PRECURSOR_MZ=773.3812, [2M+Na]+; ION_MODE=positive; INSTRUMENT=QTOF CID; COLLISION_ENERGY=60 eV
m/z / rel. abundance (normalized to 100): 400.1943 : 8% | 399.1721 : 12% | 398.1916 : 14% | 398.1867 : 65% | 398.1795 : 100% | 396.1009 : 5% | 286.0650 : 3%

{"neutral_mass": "375.1947", "formula": "C23H25N3O2", "smiles": "Cn1cc(C(=O)N2CC3OCCN(Cc4ccccc4)C3C2)c2ccccc21"}
